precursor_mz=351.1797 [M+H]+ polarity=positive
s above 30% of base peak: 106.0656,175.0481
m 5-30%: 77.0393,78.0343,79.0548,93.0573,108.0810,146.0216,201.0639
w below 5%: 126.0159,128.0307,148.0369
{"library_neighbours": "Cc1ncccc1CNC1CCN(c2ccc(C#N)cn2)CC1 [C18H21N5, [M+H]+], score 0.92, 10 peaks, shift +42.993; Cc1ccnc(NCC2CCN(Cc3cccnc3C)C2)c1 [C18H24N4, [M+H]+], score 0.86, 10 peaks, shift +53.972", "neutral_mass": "350.1718", "candidate_formulas": "C18H21F3N4 (+1.7 ppm), C14H26F4O5 (+2.2 ppm), C12H23FN6O5 (+2.9 ppm), C12H23F5N4O2 (-4.8 ppm), C13H24F2N6OS (+6.8 ppm); 47 CHNOPSFCl formulas within 10 ppm", "formula": "C18H21F3N4", "fragments": "201.0639 C9H8F3N2+, 175.0481 C7H6F3N2+, 146.0216 C6H3F3N+, 108.0810 C7H10N+, 106.0656 C7H8N+, 79.0548 C6H7+, 78.0343 C5H4N+, 77.0393 C6H5+", "groups": "secondary amine, pyridine, piperidine, trifluoromethyl", "smiles": "C1(NCc2cccnc2C)CCN(c2ccc(C(F)(F)F)cn2)CC1", "instrument": "Bruker timsTOF Pro 2", "collision_energy": "60 eV", "ccs": "177.7"}
